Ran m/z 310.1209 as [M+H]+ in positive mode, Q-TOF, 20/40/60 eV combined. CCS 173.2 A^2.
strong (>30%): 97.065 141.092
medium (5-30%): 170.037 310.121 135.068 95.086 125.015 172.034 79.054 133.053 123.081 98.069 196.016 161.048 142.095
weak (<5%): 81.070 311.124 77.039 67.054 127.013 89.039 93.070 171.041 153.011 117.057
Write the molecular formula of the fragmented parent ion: C16H21ClNO3+. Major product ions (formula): 170.037 C8H9ClNO+, 141.092 C8H13O2+, 135.068 C8H9NO+, 133.053 C8H7NO+, 125.015 C7H6Cl+, 97.065 C6H9O+, 95.086 C7H11+, 79.054 C6H7+. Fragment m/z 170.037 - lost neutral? C8H12O2. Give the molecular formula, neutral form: C16H20ClNO3. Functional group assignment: amide, benzene ring, aryl chloride. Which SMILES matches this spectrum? O=C(CCC1CCCOC1)Nc1cc(Cl)cc2c1OCC2. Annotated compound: N-(5-chloro-2,3-dihydro-1-benzofuran-7-yl)-3-(oxan-3-yl)propanamide.
